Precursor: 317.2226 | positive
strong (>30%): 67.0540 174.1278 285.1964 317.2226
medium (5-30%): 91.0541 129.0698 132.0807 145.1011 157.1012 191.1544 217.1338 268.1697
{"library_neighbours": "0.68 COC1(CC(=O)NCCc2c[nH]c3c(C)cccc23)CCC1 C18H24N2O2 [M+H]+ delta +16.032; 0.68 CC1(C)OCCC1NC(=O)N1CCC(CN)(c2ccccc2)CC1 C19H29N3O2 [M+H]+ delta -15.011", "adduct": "[M+H]+", "formula": "C19H28N2O2", "neutral_losses": "CH4O (methanol) to 285.1964", "smiles": "COC1CCCC1C(=O)N1CCC(CN)(c2ccccc2)CC1", "instrument": "Orbitrap ID-X, MSn scans merged into one pseudo-MS2", "collision_energy": "NCE 20/30/40/60 merged"}
